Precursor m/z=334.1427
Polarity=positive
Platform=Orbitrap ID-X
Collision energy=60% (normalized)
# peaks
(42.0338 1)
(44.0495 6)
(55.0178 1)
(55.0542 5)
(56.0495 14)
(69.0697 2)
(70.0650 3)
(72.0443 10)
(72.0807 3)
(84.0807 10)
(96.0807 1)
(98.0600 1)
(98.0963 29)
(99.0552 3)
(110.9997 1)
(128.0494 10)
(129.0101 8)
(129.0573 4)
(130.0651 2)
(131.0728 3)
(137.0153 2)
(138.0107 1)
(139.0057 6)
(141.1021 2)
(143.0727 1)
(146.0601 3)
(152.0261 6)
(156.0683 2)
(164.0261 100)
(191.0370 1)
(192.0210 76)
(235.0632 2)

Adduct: [M+H]+
Neutral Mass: 333.1356
Precursor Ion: C16H21ClN5O+
Formula: C16H20ClN5O
Rdbe: 9
Smiles: n1(-c2cccc(Cl)c2)nnc(C(=O)NCCN2CCCC2)c1C
